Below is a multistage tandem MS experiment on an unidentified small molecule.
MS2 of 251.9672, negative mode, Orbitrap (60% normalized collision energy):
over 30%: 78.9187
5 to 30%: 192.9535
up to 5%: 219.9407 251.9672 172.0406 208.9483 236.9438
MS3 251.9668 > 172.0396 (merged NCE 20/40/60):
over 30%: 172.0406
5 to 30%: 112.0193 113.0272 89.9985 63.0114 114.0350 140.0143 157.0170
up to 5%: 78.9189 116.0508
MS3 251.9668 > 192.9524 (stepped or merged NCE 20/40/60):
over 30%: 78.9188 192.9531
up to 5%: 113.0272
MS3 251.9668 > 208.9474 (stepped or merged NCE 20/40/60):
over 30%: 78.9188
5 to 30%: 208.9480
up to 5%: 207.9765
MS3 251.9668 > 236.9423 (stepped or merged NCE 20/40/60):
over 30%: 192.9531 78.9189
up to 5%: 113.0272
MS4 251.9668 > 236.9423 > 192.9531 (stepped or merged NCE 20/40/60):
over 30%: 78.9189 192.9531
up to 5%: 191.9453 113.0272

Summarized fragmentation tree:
C10H7BrNO2- -(BrH)-> C10H6NO2-
C10H7BrNO2- -(C2H3O2)-> C8H4BrN-
C10H7BrNO2- -(C2H3O)-> C8H4BrNO-
C10H7BrNO2- -(CH3)-> C9H4BrNO2- -(CO2)-> C8H4BrN-
{"adduct": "[M-H]-", "formula": "C10H8BrNO2", "smiles": "COC(=O)c1c[nH]c2ccc(Br)cc12", "name": "Methyl 5-bromo-1H-indole-3-carboxylate"}
